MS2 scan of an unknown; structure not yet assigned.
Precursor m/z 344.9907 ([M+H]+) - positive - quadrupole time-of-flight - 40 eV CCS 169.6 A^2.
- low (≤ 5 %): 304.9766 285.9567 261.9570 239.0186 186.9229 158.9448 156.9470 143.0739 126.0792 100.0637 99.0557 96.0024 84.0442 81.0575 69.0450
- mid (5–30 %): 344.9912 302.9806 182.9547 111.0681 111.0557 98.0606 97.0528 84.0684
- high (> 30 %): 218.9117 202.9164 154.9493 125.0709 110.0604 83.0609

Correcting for [M+H]+, the parent compound comes out at 344.9907 - 1.0073 = 343.9834 Da.
Allowing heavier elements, C12H13BrN2O3S fits at +1.2 ppm (RDBE 7).
Fragments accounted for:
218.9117 C6H4BrO2S+, loss of C6H10N2O
202.9164 C6H4BrOS+, loss of C6H10N2O2
154.9493 C6H4Br+, loss of C6H10N2O3S
125.0709 C6H9N2O+, loss of C6H5BrO2S
110.0604 C6H8NO+, loss of C6H6BrNO2S
84.0684 C4H8N2+, loss of C8H6BrO3S
83.0609 C4H7N2+, loss of C8H7BrO3S
Answer: C12H13BrN2O3S, O=S(=O)(NCc1oc(C)nc1C)c1ccc(Br)cc1
